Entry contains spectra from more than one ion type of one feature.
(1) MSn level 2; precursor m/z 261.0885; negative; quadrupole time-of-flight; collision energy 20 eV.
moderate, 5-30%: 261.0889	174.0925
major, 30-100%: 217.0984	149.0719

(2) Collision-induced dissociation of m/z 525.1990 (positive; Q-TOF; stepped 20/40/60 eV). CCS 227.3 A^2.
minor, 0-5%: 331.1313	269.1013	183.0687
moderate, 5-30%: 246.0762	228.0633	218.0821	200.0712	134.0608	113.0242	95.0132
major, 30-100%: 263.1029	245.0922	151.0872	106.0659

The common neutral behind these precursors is 262.0958 from 261.0885 as [M-H]-; 262.0959 from 525.1990 as [2M+H]+.
{"formula": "C13H14N2O4", "fragments": "from the [M-H]- precursor, 217.0984 C12H13N2O2-; 174.0925 C11H12NO-; 149.0719 C8H9N2O-", "smiles": "NC(=O)Cc1ccc(NC(=O)C2(C(=O)O)CC2)cc1"}
